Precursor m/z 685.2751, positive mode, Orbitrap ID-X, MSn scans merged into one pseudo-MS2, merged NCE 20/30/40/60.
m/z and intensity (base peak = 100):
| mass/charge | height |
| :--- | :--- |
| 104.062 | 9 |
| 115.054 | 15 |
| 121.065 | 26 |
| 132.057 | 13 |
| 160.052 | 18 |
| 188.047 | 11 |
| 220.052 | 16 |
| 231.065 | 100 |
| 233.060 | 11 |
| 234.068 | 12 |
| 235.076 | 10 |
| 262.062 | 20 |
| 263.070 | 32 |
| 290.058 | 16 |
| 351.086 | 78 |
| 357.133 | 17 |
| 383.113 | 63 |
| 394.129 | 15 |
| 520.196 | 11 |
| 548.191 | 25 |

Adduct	[M+H]+
Formula	C38H40N2O10
Class	Aryltetralin lignans
Groups	amide, phenol, methoxy, benzene ring
Smiles	COc1cc(C2c3c(cc(OC)c(O)c3OC)C=C(C(=O)NCCc3ccc(O)cc3)C2C(=O)NCCc2ccc(O)cc2)cc(OC)c1O
Name	C38H40N2O10
Reported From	Monascus pilosus, Litsea hypophaea
